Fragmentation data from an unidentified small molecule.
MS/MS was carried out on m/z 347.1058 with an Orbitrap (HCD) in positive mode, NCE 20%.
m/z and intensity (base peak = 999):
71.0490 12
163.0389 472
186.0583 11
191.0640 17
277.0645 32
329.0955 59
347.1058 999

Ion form [M+H]+; neutral M computed as 347.1058 - 1.0073 = 346.0985.
Tolerance 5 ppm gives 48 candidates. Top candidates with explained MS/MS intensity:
C15H20F2N2OS2 0.0 ppm, 98%
C17H18N2O4S -0.6 ppm, 100%
C11H19N6O3PS +2.4 ppm, 100%
Parsimony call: C17H18N2O4S (-0.6 ppm, RDBE 10) beats C11H19N6O3PS, which covers the fragments equally but needs more heteroatom kinds.
Consistent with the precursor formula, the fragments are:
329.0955 C17H17N2O3S+, loss of water (H2O)
277.0645 C13H13N2O3S+, loss of C4H6O
163.0389 C9H7O3+, loss of C8H12N2OS
Proposed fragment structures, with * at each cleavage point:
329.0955 *C(=O)Cc1cccc(C(=O)Nc2ncc(CC3CCCO3)s2)c1
277.0645 *Cc1cnc(NC(=O)c2cccc(CC(=O)O)c2)s1
163.0389 *C(=O)c1cccc(CC(=O)O)c1
Correct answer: O=C(O)Cc1cccc(C(=O)Nc2ncc(CC3CCCO3)s2)c1 with formula C17H18N2O4S
